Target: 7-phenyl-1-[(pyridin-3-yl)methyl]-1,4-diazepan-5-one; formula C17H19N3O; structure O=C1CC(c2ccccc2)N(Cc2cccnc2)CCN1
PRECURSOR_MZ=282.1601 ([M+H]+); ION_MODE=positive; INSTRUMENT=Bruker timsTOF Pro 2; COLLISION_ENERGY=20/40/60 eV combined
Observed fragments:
Intense (> 30 %)	94.065 [C6H8N+], 189.103 [C11H13N2O+]
Moderate (5–30 %)	92.050 [C6H6N+], 147.092 [C9H11N2+], 93.057 [C6H7N+], 282.160 [C17H20N3O+], 178.099 [C9H12N3O+], 131.049 [C9H7O+], 103.055 [C8H7+], 174.092 [C11H12NO+]
Faint (≤ 5 %)	177.103 [C10H13N2O+], 65.039, 77.039 [C6H5+], 144.081 [C10H10N+], 78.034 [C5H4N+], 106.065 [C7H8N+], 135.092 [C8H11N2+], 80.049 [C5H6N+]
